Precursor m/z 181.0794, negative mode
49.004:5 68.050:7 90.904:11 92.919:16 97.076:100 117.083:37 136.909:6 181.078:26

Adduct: [M-H]-
Neutral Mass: 182.0867
Formula: C6H12F2N2O2
Fragments: 117.083 C5H10FN2-; 97.076 C5H9N2-; 68.050 C4H6N-
Class: Organic acids and derivatives > Carboxylic acids and derivatives > Amino acids, peptides, and analogues
Name: Eflornithine
Smiles: OC(=O)C(N)(CCCN)C(F)F
Instrument: Orbitrap ID-X, MSn scans merged into one pseudo-MS2
Collision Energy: NCE 20/30/40/60 merged
